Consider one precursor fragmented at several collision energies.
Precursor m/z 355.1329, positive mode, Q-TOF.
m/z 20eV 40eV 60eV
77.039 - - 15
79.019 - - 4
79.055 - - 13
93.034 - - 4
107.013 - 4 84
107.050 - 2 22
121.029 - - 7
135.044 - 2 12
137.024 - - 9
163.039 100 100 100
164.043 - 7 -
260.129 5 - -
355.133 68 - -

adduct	[M+H]+
formula	C16H22N2O5S
name	N-[(2-methanesulfonamidocyclopentyl)methyl]-2,3-dihydro-1,4-benzodioxine-5-carboxamide
smiles	c1ccc2c(c1C(=O)NCC1CCCC1NS(C)(=O)=O)OCCO2
